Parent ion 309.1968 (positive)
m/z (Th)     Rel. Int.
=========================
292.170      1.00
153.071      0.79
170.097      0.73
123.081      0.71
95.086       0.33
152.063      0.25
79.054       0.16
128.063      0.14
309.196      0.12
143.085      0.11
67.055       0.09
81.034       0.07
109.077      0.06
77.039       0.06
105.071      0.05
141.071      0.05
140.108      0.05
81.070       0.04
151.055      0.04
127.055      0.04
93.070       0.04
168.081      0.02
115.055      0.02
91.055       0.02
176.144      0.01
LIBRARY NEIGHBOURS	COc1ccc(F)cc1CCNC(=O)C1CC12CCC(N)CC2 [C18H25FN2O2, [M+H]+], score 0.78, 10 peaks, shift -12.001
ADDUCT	[M+H]+
CANDIDATE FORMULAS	C20H24N2O (+2.1 ppm), C10H25FN8S (-3.8 ppm), C13H21FN8 (+7.1 ppm), C9H24N8O4 (-8.2 ppm); 17 CHNOPSFCl formulas within 10 ppm
FORMULA	C20H24N2O
NEUTRAL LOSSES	H3N (ammonia) to 292.170
SMILES	NCC(NC(=O)C1C2CCCCC21)c1ccc2ccccc2c1
INSTRUMENT	Bruker timsTOF Pro 2
COLLISION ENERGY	20/40/60 eV combined
CCS	186.1
